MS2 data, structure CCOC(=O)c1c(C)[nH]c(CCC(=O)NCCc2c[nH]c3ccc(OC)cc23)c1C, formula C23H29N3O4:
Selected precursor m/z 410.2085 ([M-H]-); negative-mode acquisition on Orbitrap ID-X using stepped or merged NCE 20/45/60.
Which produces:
s above 30% of base peak	237.123,364.165,410.208
m 5-30%	58.029,120.081,144.045,148.076,157.052,192.102,216.089,219.113,220.097,231.113
w below 5%	41.998,145.052,174.079,189.102,191.082,215.081,349.142
